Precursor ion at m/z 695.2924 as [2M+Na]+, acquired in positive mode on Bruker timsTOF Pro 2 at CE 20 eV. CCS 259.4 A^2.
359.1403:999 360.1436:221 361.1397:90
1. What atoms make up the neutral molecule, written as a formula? C17H24N2O3S
2. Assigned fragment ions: 359.1403 C17H24N2NaO3S+
